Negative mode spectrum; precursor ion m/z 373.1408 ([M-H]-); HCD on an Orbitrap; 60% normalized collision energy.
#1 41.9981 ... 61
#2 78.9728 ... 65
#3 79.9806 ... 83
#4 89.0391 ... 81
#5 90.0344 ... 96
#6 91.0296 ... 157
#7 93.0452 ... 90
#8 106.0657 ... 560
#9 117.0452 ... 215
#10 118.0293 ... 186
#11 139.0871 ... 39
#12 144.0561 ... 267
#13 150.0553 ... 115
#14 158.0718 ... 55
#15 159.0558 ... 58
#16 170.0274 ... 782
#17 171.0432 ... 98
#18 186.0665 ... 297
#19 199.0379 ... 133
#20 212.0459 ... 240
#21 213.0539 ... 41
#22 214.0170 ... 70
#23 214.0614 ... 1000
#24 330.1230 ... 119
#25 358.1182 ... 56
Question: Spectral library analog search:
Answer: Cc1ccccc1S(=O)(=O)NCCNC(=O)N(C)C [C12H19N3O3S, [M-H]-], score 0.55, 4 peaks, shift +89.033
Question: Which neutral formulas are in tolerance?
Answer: C20H18N6O2 (-2.8 ppm), C21H27O2PS (+3.0 ppm), C11H20FN10O2P (-3.1 ppm), C13H23F4N4O2P (-3.7 ppm); 50 CHNOPSFCl formulas within 5 ppm
Question: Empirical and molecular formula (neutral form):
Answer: C20H18N6O2
Question: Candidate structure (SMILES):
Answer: COc1cccc(-c2cc(NC(=O)c3cccc(-n4cccn4)n3)n(C)n2)c1
